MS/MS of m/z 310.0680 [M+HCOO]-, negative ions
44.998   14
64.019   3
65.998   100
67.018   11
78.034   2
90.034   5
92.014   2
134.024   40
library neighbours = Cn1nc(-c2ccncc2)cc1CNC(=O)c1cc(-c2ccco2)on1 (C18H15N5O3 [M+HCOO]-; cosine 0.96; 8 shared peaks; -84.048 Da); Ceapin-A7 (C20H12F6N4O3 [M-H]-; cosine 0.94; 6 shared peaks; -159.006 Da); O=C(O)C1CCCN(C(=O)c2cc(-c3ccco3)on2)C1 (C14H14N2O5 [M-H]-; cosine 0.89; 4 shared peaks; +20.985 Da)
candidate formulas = C11H11N3O5 (-0.3 ppm), C9H13F2N3O2S (+0.5 ppm), C17H9F2N (-1.9 ppm), C8H12FN3O6 (-4.6 ppm); 14 CHNOPSFCl formulas within 5 ppm
formula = C11H11N3O5
rdbe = 8
groups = amide, alcohol, furan
smiles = NC(=O)C(O)CNC(=O)c1cc(-c2ccco2)on1
name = 3-{[5-(furan-2-yl)-1,2-oxazol-3-yl]formamido}-2-hydroxypropanamide
instrument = Orbitrap ID-X
collision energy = 60% (normalized)
